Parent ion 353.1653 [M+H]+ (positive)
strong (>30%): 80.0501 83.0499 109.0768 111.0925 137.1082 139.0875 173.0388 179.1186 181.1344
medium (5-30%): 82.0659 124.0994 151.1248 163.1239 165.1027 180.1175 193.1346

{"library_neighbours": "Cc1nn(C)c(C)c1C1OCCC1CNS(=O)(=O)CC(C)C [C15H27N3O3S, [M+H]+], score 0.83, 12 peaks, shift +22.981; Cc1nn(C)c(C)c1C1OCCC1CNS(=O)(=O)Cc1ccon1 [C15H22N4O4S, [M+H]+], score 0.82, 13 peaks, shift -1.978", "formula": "C16H24N4O3S", "precursor_ion": "C16H25N4O3S+", "fragments": "181.1344 C10H17N2O+, 179.1186 C10H15N2O+, 139.0875 C7H11N2O+, 137.1082 C8H13N2+, 111.0925 C6H11N2+, 109.0768 C6H9N2+, 83.0499 C5H7O+, 80.0501 C5H6N+", "smiles": "Cc1nn(C)c(C)c1C1OCCC1CNS(=O)(=O)CC1(C#N)CC1", "instrument": "Bruker timsTOF Pro 2", "collision_energy": "40 eV", "ccs": "174.8"}
